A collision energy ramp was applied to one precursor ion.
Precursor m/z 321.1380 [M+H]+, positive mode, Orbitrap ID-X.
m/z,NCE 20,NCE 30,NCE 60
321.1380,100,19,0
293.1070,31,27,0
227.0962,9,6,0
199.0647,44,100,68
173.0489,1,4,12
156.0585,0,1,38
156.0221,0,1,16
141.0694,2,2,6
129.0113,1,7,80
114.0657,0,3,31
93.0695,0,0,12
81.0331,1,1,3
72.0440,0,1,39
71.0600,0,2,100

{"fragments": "293.1070 C13H17N4O2S+, 199.0647 C7H11N4OS+, 173.0489 C5H9N4OS+, 156.0585 C6H10N3S+, 156.0221 C5H6N3OS+, 93.0695 C7H9+", "formula": "C15H20N4O2S", "smiles": "CCOc1nc(SCCOc2ccccc2)nc(N(C)C)n1"}
